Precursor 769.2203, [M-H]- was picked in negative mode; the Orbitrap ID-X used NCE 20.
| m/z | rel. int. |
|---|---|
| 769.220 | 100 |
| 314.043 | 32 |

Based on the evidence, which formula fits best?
C34H42O20
Annotated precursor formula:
C34H41O20-
Predicted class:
Phenylpropanoids and polyketides > Flavonoids > Flavonoid glycosides
Which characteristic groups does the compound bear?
phenol, alcohol, methoxy, glycoside, benzene ring
Structure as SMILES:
COc1cc(-c2oc3cc(O)cc(O)c3c(=O)c2OC2OC(COC3OC(C)C(O)C(O)C3O)C(O)C(O)C2OC2OC(C)C(O)C(O)C2O)ccc1O
What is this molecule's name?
Typhaneoside
What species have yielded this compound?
Calendula officinalis
